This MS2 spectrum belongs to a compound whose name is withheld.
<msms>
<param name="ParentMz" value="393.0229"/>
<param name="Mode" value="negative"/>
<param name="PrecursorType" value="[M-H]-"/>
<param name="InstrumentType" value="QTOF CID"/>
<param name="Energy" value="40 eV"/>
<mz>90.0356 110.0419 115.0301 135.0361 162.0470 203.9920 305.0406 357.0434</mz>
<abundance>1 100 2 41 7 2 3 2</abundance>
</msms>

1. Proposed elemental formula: C16H12ClFN4O3S
2. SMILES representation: c1c(S(C)(=O)=O)ccc(Cl)c1NC(=O)c1cnn(-c2ccc(F)cc2)n1
